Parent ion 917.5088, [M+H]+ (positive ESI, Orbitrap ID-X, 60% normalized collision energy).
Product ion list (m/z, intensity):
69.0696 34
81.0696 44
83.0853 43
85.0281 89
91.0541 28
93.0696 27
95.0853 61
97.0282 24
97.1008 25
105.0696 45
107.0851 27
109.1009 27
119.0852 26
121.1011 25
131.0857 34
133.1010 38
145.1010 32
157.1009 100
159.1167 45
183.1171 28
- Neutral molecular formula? C46H76O18
- Which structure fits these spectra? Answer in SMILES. CC(C)=C(C)CC(OC1OC(CO)C(O)C(O)C1O)C(C)C1CCC2C3CC=C4CC(OC5OC(COC6OC(CO)C(O)C(O)C6O)C(O)C(O)C5O)CC(O)C4(C)C3CCC12C
- Library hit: challenge-130
